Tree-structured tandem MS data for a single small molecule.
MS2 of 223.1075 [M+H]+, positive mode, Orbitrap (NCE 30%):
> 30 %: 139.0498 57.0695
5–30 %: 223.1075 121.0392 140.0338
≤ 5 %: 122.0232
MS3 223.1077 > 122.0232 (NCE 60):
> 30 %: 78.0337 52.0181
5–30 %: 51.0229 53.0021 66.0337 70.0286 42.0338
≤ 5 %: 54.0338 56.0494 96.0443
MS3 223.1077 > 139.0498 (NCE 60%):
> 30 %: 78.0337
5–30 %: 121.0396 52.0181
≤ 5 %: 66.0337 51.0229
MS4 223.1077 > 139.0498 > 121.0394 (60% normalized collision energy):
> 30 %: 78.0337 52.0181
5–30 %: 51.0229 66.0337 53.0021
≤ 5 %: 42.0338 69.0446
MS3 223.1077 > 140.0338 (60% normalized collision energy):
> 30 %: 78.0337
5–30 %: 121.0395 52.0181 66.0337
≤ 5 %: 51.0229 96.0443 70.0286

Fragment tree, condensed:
C11H15N2O3+ -(C5H11NO)-> C6H4NO2+
C11H15N2O3+ -(C5H8O)-> C6H7N2O2+ -(H2O)-> C6H5N2O+
Q: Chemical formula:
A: C11H14N2O3
Q: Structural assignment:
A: CC(C)(C)C(=O)Nc1ccncc1C(=O)O
